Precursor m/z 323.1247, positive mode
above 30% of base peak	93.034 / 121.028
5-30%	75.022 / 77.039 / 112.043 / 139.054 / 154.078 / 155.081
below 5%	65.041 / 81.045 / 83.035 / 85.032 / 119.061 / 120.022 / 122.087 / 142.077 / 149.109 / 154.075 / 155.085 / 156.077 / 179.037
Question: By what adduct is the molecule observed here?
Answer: [M+H]+
Question: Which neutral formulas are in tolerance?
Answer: C15H18N2O6 (+2.9 ppm), C24H15F (+5.1 ppm), C7H21Cl2FN8O (-7.8 ppm); 61 CHNOPSFCl formulas within 10 ppm
Question: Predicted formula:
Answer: C15H18N2O6
Question: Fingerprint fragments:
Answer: 77.039 = phenyl
Question: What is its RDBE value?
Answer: 8
Question: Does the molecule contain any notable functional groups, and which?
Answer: carboxylic acid, amide, benzene ring, morpholine
Question: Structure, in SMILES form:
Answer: CNC(=O)C1CN(C(=O)c2ccc(OCC(=O)O)cc2)CCO1
Question: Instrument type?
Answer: Bruker timsTOF Pro 2
Question: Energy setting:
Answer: 60 eV
Question: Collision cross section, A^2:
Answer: 175.2
